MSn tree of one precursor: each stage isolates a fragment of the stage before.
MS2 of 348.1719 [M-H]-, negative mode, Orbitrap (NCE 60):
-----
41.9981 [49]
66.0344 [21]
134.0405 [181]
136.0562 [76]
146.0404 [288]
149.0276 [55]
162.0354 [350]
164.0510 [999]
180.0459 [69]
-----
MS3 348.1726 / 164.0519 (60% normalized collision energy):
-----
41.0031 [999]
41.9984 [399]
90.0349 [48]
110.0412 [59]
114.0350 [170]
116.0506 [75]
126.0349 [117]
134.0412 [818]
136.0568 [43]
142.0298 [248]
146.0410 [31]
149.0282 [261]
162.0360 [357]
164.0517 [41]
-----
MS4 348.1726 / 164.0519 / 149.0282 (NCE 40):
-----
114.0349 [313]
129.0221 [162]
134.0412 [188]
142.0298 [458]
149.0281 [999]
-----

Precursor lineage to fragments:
C18H23FN3O3-, minus C9H16N2O2 gives C9H7FNO-, minus CH3 gives C8H4FNO-
1. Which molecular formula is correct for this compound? C18H24FN3O3
2. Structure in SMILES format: C1(=O)CC(C(=O)NCCN2CCOC(C)(C)C2)c2ccc(F)cc2N1
